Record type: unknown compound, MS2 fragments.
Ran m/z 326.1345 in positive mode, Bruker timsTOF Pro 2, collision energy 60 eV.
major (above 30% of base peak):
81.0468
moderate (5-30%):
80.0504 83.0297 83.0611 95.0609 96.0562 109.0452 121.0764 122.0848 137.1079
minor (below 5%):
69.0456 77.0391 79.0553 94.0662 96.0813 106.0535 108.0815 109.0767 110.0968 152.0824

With [M+H]+ as the ion type, we get M = 326.1345 - 1.0073 = 325.1272.
Formula: C15H20FN3O2S, +3.7 ppm, RDBE 7 (one of 47 candidates at 10 ppm).
Here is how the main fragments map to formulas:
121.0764 C7H9N2+, loss of C8H12FNO2S
109.0452 C7H6F+, loss of C8H15N3O2S; fluorobenzyl
96.0562 C4H6N3+, loss of C11H15FO2S
95.0609 C5H7N2+, loss of C10H14FNO2S
83.0611 C4H7N2+, loss of C11H14FNO2S
These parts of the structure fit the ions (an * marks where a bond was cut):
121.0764 *c1nccn1CC(C)C
109.0452 *c1ccc(F)cc1C
96.0562 *NCc1nccn1*
95.0609 *Cc1nccn1C*
The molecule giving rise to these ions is Cc1cc(F)ccc1S(=O)(=O)NCc1nccn1CC(C)C (C15H20FN3O2S).
